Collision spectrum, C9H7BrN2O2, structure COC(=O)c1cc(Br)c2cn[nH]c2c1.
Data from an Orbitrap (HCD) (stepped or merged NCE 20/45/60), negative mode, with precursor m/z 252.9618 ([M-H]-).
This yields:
252.962=1000 C9H6BrN2O2-, 78.918=656 Br-, 193.947=186 C7H3BrN2-, 119.024=57, 115.029=31 C7H3N2-, 118.017=21
